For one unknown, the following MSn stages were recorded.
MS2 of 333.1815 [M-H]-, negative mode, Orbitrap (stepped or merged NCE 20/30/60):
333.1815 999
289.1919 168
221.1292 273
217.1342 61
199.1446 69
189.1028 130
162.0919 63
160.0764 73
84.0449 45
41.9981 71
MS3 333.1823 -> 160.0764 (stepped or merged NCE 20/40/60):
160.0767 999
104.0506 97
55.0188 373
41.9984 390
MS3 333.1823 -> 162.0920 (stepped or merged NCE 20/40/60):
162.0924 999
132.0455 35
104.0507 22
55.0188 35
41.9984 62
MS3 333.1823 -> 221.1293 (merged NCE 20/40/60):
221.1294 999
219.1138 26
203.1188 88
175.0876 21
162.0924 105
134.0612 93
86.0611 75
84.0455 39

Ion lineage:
C18H25N2O4- -(C8H15NO3)-> C10H10NO-
C18H25N2O4- -(C8H13NO3)-> C10H12NO-
C18H25N2O4- -(C6H8O2)-> C12H17N2O2-
FORMULA: C18H26N2O4
SMILES: CC(C)C1CN(C(C)C(=O)NCc2ccc(C(=O)O)cc2)CCO1
